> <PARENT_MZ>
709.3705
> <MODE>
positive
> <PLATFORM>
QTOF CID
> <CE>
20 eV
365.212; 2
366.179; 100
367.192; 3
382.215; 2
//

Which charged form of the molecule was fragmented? [2M+Na]+
Molecular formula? C19H25N3O3
What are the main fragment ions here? 366.179 C19H25N3NaO3+
